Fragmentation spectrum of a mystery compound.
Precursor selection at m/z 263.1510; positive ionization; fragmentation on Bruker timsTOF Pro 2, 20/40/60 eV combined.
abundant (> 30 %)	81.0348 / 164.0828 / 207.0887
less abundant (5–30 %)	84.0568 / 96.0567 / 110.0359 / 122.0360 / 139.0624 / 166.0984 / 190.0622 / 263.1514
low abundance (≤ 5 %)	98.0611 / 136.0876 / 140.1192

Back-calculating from [M+H]+, 263.1510 - 1.0073 yields a neutral mass of 262.1437 Da.
8 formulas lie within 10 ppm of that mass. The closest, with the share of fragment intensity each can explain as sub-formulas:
C13H18N4O2 +2.9 ppm, 100%
C11H23N2O3P -3.5 ppm, 100%
C12H23ClN2O2 -4.1 ppm, 66%
C8H19ClN8 +6.1 ppm, 66%
Rather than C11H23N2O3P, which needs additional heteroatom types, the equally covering C13H18N4O2 is selected (+2.9 ppm, RDBE 7).
Proposed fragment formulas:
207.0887 C9H11N4O2+, loss of C4H8
190.0622 C9H8N3O2+, loss of C4H11N
164.0828 C8H10N3O+, loss of C5H9NO
110.0359 C4H4N3O+, loss of C9H15NO
81.0348 C5H5O+, loss of C8H14N4O
Structural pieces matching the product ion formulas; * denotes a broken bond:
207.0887 *n1nccc1NC(=O)NCc1ccoc1
164.0828 *C(=O)Nc1ccnn1C(C)CC
110.0359 *C(=O)Nc1ccnn1*
81.0348 *Cc1ccoc1
Confirmed: C(C)(CC)n1nccc1NC(=O)NCc1ccoc1 (C13H18N4O2).
